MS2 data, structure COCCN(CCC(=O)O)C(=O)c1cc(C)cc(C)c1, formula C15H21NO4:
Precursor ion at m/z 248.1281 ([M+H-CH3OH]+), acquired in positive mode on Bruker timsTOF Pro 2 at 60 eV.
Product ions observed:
160.0748(0.04) C10H10NO+ | 144.0809(0.02) C10H10N+ | 133.0667(0.04) C9H9O+ | 119.0860(0.11) | 118.0631(0.03) | 115.0551(0.03) C9H7+ | 105.0705(0.76) C8H9+ | 104.0627(0.03) C8H8+ | 103.0550(0.48) C8H7+ | 91.0551(0.05) C7H7+ | 79.0544(0.51) | 77.0386(1.00) C6H5+
CCS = 155.9
